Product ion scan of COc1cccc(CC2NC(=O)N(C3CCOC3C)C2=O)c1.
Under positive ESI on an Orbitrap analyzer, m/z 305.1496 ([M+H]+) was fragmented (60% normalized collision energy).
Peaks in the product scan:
> 30 %: [67.0539 [C5H7+], 82.0648 [C5H8N+], 84.0805 [C5H10N+], 110.0598 [C6H8NO+], 118.0649 [C8H8N+], 121.0646 [C8H9O+], 150.0913 [C9H12NO+], 158.0599 [C10H8NO+], 176.0707 [C10H10NO2+]]
5–30 %: [43.0177 [C2H3O+], 55.0540 [C4H7+], 85.0645 [C5H9O+]]
